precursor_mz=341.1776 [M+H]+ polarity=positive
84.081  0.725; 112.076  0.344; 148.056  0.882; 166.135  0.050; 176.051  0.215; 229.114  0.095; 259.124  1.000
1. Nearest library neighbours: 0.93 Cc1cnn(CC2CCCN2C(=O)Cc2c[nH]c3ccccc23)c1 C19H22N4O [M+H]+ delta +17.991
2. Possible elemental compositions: C11H23ClF2N8 (+0.3 ppm), C19H21FN4O (+1.1 ppm), C15H26F2O6 (+1.7 ppm), C14H27F2N2O3P (-7.1 ppm); 43 CHNOPSFCl formulas within 10 ppm
3. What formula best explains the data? C19H21FN4O
4. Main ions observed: 259.124 C15H16FN2O+, 229.114 C14H14FN2+, 176.051 C10H7FNO+, 148.056 C9H7FN+, 112.076 C6H10NO+, 84.081 C5H10N+
5. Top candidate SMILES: Cc1cnn(CC2CCCN2C(=O)Cc2c[nH]c3cc(F)ccc23)c1
6. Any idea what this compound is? 2-(6-fluoro-1H-indol-3-yl)-1-{2-[(4-methyl-1H-pyrazol-1-yl)methyl]pyrrolidin-1-yl}ethan-1-one
7. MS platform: Bruker timsTOF Pro 2
8. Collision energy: 40 eV
9. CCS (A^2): 180.2
